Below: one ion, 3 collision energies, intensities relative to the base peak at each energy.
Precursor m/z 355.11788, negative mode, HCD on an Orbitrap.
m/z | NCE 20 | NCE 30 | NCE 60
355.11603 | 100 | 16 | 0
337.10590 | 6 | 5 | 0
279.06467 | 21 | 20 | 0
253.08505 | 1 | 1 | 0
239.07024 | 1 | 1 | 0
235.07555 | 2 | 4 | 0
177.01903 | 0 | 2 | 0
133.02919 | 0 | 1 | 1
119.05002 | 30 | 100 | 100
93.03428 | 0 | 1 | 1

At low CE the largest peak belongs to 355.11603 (C20H19O6-); by high CE, 119.05002 (C8H7O-) is largest.
adduct	[M-H]-
fragments	279.06467 C17H11O4-, 119.05002 C8H7O-
formula	C20H20O6
class	Flavans
smiles	CC(C)(O)C1Oc2cc3c(cc2C1O)C(=O)CC(c1ccc(O)cc1)O3
